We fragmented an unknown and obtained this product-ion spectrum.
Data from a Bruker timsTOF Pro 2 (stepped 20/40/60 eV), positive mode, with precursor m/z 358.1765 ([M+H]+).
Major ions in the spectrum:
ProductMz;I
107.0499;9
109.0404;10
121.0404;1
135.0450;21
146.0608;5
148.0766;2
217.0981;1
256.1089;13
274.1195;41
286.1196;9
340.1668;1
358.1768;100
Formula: C19H23N3O4
Smiles: Cc1c(C(=O)N(C)Cc2ccc(C(=O)O)cc2)cnn1C1CCOCC1
